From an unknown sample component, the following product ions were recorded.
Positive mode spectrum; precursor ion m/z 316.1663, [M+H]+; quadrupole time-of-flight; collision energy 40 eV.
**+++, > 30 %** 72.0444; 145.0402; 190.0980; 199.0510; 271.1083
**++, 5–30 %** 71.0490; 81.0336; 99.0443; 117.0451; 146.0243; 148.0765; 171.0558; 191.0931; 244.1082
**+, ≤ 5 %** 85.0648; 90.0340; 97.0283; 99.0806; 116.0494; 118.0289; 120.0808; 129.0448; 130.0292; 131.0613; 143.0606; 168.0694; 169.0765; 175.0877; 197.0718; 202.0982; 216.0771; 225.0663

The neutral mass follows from [M+H]+ as 316.1663 - 1.0073 = 315.1590 Da.
Tolerance 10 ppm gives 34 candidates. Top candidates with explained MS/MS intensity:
C10H21N9OS +0.1 ppm, 59%
C8H23FN7O3P +2.0 ppm, 74%
C17H21N3O3 +2.3 ppm, 95%
C13H25F3NO2P +4.8 ppm, 72%
C10H18FN9O2 +7.2 ppm, 80%
Fragment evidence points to C17H21N3O3; deviation +2.3 ppm, 9 rings plus double bonds.
Taking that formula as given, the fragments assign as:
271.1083 C15H15N2O3+, loss of dimethylamine or ethylamine (C2H7N)
244.1082 C13H14N3O2+, loss of C4H8O
199.0510 C11H7N2O2+, loss of C6H15NO
190.0980 C10H12N3O+, loss of C7H10O2
171.0558 C10H7N2O+, loss of C7H15NO2
145.0402 C8H5N2O+, loss of C9H17NO2
117.0451 C7H5N2+, loss of C10H17NO3
81.0336 C5H5O+, loss of C12H17N3O2
72.0444 C3H6NO+, loss of C14H16N2O2
Record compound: 3-[5-(3-ethoxycyclobutyl)-1,2,4-oxadiazol-3-yl]-N,N-dimethylbenzamide [C17H21N3O3] CCOC1CC(c2nc(-c3cccc(C(=O)N(C)C)c3)no2)C1
